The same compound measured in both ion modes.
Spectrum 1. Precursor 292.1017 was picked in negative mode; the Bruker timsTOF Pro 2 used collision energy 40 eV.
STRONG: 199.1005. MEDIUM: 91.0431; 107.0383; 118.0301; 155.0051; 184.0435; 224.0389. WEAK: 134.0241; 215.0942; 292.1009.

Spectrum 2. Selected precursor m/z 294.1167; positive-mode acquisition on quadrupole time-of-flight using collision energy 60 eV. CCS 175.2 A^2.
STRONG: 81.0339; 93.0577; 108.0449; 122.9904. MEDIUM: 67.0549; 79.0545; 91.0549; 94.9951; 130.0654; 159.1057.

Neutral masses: 293.1090 from 292.1017 as [M-H]-, 293.1094 from 294.1167 as [M+H]+.
{"formula": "C15H19NO3S", "fragments": "from the [M+H]+ precursor, 122.9904 C6H3OS+, 108.0449 C6H6NO+, 94.9951 C5H3S+, 93.0577 C6H7N+, 81.0339 C5H5O+", "smiles": "CCS(=O)(=O)c1ccc(NC(=O)CC2C=CCC2)cc1"}
